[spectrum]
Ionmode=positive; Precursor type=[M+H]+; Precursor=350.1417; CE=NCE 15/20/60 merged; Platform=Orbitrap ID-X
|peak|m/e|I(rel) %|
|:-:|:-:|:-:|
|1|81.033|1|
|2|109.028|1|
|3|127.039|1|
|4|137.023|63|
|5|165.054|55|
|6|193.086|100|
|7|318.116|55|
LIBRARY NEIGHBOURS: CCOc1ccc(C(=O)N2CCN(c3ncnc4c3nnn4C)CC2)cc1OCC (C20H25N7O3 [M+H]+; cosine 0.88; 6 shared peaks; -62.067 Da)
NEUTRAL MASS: 349.1348
CANDIDATE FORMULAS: C13H21ClF5N3 (0.0 ppm), C18H23NO4S (-1.0 ppm), C8H19ClF3N9O (-2.6 ppm), C11H26ClFN3O4P (+3.1 ppm), C15H24FNO5S (-4.3 ppm); 33 CHNOPSFCl formulas within 5 ppm
FORMULA: C18H23NO4S
FRAGMENTS: 318.116 C17H20NO3S+, 193.086 C11H13O3+, 165.054 C9H9O3+
NEUTRAL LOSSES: CH4O (methanol) to 318.116
RDBE: 8
SMILES: CCOc1ccc(C(=O)NCC(OC)c2ccsc2)cc1OCC
